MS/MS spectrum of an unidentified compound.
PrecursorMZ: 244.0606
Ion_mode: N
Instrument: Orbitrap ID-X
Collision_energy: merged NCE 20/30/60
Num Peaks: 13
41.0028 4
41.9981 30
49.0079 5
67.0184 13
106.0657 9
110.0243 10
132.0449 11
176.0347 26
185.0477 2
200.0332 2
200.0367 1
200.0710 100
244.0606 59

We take [M-H]-, so the intact neutral weighs 244.0606 + 1.0073 = 245.0679 Da.
My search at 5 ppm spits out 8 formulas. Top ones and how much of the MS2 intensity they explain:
C8H12ClN5O2 -0.3 ppm, 53%
C7H12N5O3P +0.4 ppm, 53%
C13H11NO4 -3.8 ppm, 98%
C5H13ClFN5O3 -5.0 ppm, 85%
Formula C13H11NO4 matches the most product ion signal (-3.8 ppm, 9 rings plus double bonds).
Reading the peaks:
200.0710 C12H10NO2-, loss of carbon dioxide (CO2)
176.0347 C9H6NO3-, loss of C4H4O
132.0449 C8H6NO-, loss of C5H4O3
110.0243 C5H4NO2-, loss of C8H6O2
106.0657 C7H8N-, loss of C6H2O4
67.0184 C4H3O-, loss of C9H7NO3
41.9981 CNO-, loss of C12H10O3; cyanate
Formula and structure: C13H11NO4; Cc1ccc(C(=O)O)cc1NC(=O)c1ccco1
